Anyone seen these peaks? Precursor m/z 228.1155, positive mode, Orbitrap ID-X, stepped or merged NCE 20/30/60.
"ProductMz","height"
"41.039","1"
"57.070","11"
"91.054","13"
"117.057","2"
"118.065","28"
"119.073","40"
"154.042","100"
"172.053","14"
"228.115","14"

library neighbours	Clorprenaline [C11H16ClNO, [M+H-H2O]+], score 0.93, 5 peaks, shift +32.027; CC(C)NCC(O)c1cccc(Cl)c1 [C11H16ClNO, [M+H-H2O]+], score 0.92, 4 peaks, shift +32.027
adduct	[M+H]+
formula	C12H18ClNO
class	Benzene and substituted derivatives / Halobenzenes
smiles	CC(C)(C)NCC(O)c1ccccc1Cl
name	2-(tert-butylamino)-1-(2-chlorophenyl)ethanol
